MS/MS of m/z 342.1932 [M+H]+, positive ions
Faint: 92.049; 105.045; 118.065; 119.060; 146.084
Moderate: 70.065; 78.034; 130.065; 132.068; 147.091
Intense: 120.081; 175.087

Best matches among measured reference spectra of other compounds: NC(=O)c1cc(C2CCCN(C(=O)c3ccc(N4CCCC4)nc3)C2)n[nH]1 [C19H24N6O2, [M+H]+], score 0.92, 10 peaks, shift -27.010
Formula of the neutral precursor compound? C18H23N5O2
What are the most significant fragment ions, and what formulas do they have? 175.087 C10H11N2O+, 147.091 C9H11N2+, 146.084 C9H10N2+, 132.068 C8H8N2+, 130.065 C9H8N+, 119.060 C7H7N2+, 78.034 C5H4N+, 70.065 C4H8N+
Which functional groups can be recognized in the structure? amide, methoxy, pyridine, pyrrolidine, imidazole
Can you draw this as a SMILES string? COC1CC(c2ncc[nH]2)N(C(=O)c2ccc(N3CCCC3)nc2)C1
Instrument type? Bruker timsTOF Pro 2
Energy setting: 60 eV
CCS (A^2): 188.9
